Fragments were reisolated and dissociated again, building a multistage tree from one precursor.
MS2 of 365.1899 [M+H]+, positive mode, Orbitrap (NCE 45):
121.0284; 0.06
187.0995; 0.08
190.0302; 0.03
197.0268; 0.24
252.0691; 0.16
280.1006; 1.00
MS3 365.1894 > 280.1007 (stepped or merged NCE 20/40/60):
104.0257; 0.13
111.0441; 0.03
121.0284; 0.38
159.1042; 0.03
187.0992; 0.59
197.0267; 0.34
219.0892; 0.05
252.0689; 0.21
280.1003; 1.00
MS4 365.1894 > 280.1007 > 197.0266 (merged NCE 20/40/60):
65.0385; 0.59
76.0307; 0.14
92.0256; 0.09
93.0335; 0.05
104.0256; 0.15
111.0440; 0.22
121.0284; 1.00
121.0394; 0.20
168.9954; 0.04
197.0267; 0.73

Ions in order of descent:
C19H29N2O3S+ -(C5H11N)-> C14H18NO3S+ -(C5H9N)-> C9H9O3S+
Provide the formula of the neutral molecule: C19H28N2O3S
Structure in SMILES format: CCS(=O)(=O)c1ccc(C(=O)N2CCCC2CN2CCCCC2)cc1
